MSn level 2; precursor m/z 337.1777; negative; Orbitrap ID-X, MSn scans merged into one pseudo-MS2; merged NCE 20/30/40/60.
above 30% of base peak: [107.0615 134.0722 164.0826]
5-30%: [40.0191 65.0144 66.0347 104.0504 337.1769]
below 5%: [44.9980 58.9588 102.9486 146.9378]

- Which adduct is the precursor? [M-H]-
- Molecular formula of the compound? C18H22N6O
- Neutral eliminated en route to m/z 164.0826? C10H11N3
- How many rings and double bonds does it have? 11
- Deduced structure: CN(C(=O)c1cc(C2CC2)[nH]n1)C1CN(c2cc3c(nn2)CCC3)C1
